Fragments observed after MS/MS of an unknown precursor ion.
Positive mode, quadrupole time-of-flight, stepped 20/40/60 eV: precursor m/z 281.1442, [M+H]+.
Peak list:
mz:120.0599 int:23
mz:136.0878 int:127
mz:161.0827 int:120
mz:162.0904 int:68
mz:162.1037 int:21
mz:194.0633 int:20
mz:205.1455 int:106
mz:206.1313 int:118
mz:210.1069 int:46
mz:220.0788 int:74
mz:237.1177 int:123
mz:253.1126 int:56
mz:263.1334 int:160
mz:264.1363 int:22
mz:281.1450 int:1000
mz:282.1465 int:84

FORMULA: C13H20N4OS
SMILES: CCCCc1c(C)nc2nc(SCCO)nn2c1C
NAME: 2-({6-butyl-5,7-dimethyl-[1,2,4]triazolo[1,5-a]pyrimidin-2-yl}sulfanyl)ethan-1-ol
